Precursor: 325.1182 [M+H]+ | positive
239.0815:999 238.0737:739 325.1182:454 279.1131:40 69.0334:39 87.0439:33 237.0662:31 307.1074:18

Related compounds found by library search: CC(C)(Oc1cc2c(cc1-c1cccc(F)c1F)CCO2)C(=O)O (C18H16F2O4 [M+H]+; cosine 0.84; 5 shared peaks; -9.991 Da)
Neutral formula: C18H16N2O4
Key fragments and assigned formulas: 279.1131 C17H15N2O2+, 239.0815 C14H11N2O2+, 238.0737 C14H10N2O2+
Precursor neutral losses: CH2O2 (formic acid (or H2O + CO)) to 279.1131
Moieties: carboxylic acid; nitrile; benzene ring; pyridine
SMILES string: c1ncc(-c2cc3c(cc2OC(C)(C)C(=O)O)OCC3)cc1C#N
Which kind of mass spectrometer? Orbitrap ID-X
CE: 20% (normalized)
